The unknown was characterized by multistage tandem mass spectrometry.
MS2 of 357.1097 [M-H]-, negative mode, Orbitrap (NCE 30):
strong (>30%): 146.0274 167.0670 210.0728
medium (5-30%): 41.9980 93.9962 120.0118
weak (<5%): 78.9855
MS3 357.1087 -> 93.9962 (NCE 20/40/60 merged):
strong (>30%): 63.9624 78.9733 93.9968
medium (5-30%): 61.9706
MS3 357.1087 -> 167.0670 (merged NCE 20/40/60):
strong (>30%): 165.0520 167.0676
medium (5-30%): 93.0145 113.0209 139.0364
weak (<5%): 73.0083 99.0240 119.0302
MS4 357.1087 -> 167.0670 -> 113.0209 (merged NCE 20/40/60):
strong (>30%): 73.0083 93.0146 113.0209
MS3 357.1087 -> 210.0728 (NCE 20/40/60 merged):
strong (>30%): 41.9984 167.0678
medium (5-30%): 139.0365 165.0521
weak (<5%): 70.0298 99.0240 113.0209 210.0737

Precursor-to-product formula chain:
C16H19F2N2O3S- -(C15H15F2NO)-> CH4NO2S-
C16H19F2N2O3S- -(C6H10N2O3S)-> C10H9F2- -(C4H6)-> C6H3F2-
1. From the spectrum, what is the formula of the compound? C16H20F2N2O3S
2. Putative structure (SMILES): S(C)(=O)(=O)NC1CC(NC(=O)C2CC2(C)c2ccc(F)c(F)c2)C1
